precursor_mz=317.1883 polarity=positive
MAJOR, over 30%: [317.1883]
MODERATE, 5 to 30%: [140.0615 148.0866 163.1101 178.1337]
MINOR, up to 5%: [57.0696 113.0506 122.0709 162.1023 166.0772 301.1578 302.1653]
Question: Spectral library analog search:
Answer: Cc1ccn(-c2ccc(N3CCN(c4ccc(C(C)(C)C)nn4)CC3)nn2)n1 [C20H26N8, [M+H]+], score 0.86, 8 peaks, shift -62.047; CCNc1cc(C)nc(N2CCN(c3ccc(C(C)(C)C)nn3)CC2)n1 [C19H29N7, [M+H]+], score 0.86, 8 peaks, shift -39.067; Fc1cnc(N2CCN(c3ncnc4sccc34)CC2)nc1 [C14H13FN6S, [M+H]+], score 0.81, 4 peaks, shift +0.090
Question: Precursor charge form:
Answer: [M+H]+
Question: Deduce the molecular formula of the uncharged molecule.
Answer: C16H21FN6
Question: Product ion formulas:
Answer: 178.1337 C10H16N3+; 166.0772 C8H9FN3+; 162.1023 C9H12N3+; 148.0866 C8H10N3+; 140.0615 C6H7FN3+
Question: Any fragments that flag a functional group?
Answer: 57.0696 = butyl cation
Question: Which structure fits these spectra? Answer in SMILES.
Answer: CC(C)(C)c1ccc(N2CCN(c3ncc(F)cn3)CC2)nn1
Question: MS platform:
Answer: Orbitrap ID-X
Question: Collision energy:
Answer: stepped or merged NCE 20/60
